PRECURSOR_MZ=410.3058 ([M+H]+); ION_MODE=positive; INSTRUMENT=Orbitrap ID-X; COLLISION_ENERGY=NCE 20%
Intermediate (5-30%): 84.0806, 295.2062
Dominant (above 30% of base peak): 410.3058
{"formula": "C27H39NO2", "fragments": "295.2062 C21H27O+, 84.0806 C5H10N+", "class": "Benzenoids / Fluorenes", "smiles": "Cc1c(C(C)C2NCC(C)CC2O)ccc2c1CC1C2CC=C2CC(O)CCC21C", "name": "Veratramine", "main_family": "Melanthiaceae"}
